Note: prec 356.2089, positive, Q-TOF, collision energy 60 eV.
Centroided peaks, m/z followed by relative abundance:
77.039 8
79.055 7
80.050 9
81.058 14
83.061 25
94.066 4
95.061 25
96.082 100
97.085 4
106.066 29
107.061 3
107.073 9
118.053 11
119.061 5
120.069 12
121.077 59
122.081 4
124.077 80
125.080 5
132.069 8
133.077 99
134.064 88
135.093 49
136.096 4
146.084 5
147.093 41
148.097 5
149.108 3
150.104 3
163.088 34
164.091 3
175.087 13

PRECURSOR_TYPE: [M+H]+
MolecularFormula: C19H25N5O2
Structure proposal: n1ccn(C)c1C1C(CNC(=O)Cc2ccc(C)nc2)CCC(=O)N1C
